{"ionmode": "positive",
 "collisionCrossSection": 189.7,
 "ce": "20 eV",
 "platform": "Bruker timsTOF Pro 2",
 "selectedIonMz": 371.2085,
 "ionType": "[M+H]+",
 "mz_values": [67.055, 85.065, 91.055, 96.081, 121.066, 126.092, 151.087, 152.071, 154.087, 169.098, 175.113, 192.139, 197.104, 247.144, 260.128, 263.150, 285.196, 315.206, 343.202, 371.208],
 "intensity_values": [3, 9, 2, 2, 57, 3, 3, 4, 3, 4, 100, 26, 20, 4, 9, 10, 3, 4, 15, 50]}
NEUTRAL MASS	370.2005
FORMULA	C20H26N4O3
GROUPS	amide, methoxy, benzene ring
SMILES	COc1ccccc1C1(CNC(=O)c2cn(CC3(C)COC3)nn2)CCC1
